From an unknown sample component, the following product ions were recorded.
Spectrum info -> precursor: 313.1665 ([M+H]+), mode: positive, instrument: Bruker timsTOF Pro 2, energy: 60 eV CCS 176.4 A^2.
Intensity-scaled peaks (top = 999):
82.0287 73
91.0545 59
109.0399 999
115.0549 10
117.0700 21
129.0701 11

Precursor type [M+H]+; M(neutral) = 313.1665 - 1.0073 = 312.1592 Da.
Elemental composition C17H20N4O2 (+1.9 ppm, RDBE 10), picked from 32 formulas within 10 ppm.
MS2 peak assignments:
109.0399 C5H5N2O+, loss of C12H16N2O
91.0545 C7H7+, loss of C10H14N4O2; benzyl/tropylium
82.0287 C4H4NO+, loss of C13H17N3O
The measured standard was 5-methyl-N-{[(2R,3S)-1-methyl-5-oxo-2-phenylpyrrolidin-3-yl]methyl}-1H-pyrazole-4-carboxamide (C17H20N4O2), SMILES Cc1[nH]ncc1C(=O)NCC1CC(=O)N(C)C1c1ccccc1.
